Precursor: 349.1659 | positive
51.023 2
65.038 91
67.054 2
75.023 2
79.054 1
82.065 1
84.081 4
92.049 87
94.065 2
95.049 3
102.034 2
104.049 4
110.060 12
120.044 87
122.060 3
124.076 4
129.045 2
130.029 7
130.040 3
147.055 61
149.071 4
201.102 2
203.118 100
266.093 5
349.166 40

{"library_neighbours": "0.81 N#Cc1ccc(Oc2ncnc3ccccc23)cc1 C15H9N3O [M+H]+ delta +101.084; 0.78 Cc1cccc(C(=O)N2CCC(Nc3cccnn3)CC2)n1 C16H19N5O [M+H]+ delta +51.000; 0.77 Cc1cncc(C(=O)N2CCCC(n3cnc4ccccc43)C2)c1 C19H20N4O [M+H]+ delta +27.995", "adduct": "[M+H]+", "neutral_mass": "348.1586", "candidate_formulas": "C20H20N4O2 (0.0 ppm), C11H22FN8O2P (-0.3 ppm), C16H25FO7 (+0.6 ppm), C13H17FN10O (+4.4 ppm); 31 CHNOPSFCl formulas within 5 ppm", "formula": "C20H20N4O2", "smiles": "Cc1ccncc1C(=O)N1CCC(n2cnc3ccccc3c2=O)CC1", "instrument": "Orbitrap ID-X, MSn scans merged into one pseudo-MS2", "collision_energy": "NCE 20/30/40/60 merged"}
